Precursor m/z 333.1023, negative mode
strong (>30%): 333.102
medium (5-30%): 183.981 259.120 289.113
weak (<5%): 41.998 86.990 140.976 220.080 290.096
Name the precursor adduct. [M-H]-. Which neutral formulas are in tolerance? C12H22ClF3N2OS (+0.7 ppm), C15H18N4O3S (-1.2 ppm), C14H26Cl2F2S (-1.4 ppm), C10H21F2N2O6P (-2.9 ppm), C12H25ClFO5P (-4.9 ppm); 38 CHNOPSFCl formulas within 5 ppm. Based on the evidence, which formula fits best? C15H18N4O3S. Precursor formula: C15H17N4O3S-. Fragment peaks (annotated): 289.113 C14H17N4OS-, 183.981 C5H2N3O3S-, 140.976 C4HN2O2S-. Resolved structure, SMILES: CCCCc1ccc(NC(=O)CSc2n[nH]c(=O)[nH]c2=O)cc1. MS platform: Orbitrap ID-X. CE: NCE 20.
